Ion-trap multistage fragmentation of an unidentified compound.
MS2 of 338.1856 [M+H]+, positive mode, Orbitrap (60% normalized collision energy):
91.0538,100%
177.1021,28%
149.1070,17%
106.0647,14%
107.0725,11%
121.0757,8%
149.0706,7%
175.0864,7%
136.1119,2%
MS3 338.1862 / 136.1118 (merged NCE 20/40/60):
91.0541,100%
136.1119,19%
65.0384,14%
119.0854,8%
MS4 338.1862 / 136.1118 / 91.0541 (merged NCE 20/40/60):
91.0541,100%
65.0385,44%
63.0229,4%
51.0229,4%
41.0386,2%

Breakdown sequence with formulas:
C20H24N3O2+, minus C11H10N2O2 gives C9H14N+, minus C2H7N gives C7H7+
Molecular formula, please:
C20H23N3O2
Putative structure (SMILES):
CCN1C(=O)Cc2cc(NC(=O)NCCCc3ccccc3)ccc21
